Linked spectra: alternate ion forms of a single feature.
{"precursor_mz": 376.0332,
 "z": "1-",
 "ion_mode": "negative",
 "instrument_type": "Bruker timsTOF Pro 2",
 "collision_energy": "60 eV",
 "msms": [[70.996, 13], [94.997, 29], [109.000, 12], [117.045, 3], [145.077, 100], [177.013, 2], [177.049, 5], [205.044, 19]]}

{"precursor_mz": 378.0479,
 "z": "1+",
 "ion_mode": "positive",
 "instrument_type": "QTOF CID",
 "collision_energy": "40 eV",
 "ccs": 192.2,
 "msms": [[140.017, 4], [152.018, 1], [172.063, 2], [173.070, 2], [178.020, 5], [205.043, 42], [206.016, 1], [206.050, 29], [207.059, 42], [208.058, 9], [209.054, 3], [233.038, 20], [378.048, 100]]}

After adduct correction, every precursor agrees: 377.0405 from 376.0332 as [M-H]-, 377.0406 from 378.0479 as [M+H]+.
1. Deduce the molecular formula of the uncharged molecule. C17H13ClFN3O2S
2. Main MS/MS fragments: from the [M-H]- precursor, 205.044 C10H9N2OS-
3. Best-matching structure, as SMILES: Cc1c(C(=O)Nc2ccc(F)c(Cl)c2)sc2nc3n(c(=O)c12)CCC3
